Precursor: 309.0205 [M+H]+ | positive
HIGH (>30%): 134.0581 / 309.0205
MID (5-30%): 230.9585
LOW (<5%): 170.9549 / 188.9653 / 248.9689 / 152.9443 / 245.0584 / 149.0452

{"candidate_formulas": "C12H9ClN4O2S (-0.8 ppm), C7H12ClF2N2O5P (-2.7 ppm), C6H9F4N4O2PS (+4.0 ppm); 45 CHNOPSFCl formulas within 5 ppm", "formula": "C12H9ClN4O2S", "fragments": "170.9549 C6H2ClNOS+", "smiles": "O=S(=O)(Nc1cccn2ncnc12)c1ccccc1Cl", "instrument": "Orbitrap ID-X", "collision_energy": "NCE 20"}
